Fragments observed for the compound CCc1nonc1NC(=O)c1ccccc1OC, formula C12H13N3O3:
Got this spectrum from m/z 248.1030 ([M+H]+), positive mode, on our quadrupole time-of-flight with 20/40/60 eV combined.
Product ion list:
77.039 [0.16] C6H5+
92.026 [0.11] C4H2N3+
135.045 [1.00] C8H7O2+
